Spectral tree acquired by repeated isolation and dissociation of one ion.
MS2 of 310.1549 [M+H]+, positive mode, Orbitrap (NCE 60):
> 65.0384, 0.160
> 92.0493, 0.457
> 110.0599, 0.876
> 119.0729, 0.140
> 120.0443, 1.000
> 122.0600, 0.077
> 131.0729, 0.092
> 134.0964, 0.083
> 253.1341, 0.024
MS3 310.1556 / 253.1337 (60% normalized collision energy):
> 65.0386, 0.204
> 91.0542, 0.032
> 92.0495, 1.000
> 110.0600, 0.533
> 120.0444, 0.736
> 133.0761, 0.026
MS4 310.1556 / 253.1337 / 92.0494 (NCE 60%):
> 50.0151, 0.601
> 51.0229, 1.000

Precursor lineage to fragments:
C18H20N3O2+, minus C2H3NO gives C16H17N2O+, minus C10H11NO gives C6H6N+
Q: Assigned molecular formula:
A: C18H19N3O2
Q: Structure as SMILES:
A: Cc1ccc(N2CCN(C(=O)c3ccc(C)nc3)CC2=O)cc1
